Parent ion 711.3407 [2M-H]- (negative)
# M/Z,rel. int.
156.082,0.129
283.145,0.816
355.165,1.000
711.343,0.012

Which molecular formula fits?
C20H24N2O4
Give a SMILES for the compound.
Cc1ccc2nc(C)c(C(=O)N(CCC(=O)O)C3CCOCC3)cc2c1
Instrument:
Bruker timsTOF Pro 2
Energy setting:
stepped 20/40/60 eV
Collision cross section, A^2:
260.8
